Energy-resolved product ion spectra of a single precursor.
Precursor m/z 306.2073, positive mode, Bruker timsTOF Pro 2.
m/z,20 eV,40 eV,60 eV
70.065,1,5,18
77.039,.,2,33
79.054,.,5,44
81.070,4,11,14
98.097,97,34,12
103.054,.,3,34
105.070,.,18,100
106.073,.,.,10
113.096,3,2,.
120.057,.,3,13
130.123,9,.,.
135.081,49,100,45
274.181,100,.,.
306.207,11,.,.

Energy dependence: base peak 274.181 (C17H24NO2+) at low CE -> 105.070 (C8H9+) at high CE.
How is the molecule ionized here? [M+H]+. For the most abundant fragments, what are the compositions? 274.181 C17H24NO2+, 135.081 C9H11O+, 120.057 C8H8O+, 105.070 C8H9+, 103.054 C8H7+, 98.097 C6H12N+, 81.070 C6H9+, 79.054 C6H7+. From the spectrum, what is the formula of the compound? C18H27NO3. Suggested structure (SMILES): COc1ccccc1C(C)CC(=O)NC(C)C1(OC)CCC1.
